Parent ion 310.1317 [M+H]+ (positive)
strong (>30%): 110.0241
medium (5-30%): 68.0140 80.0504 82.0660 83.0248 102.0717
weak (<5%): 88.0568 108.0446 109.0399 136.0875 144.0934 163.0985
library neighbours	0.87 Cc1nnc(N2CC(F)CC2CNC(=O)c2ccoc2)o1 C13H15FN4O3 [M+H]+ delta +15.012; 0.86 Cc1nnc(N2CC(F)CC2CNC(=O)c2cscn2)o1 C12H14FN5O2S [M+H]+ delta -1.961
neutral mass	309.1237
formula	C13H16FN5O3
smiles	Cc1nnc(N2CC(F)CC2CNC(=O)c2ncoc2C)o1
instrument	Bruker timsTOF Pro 2
collision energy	60 eV
ccs	167.9
